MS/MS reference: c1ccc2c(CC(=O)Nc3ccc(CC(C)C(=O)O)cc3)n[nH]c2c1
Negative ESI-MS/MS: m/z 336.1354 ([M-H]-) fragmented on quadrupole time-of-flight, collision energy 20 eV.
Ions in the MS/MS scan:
strong (>30%): 336.1347 204.0669
medium (5-30%): 157.0405 131.0612 178.0875
Ion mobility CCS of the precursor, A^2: 181.3
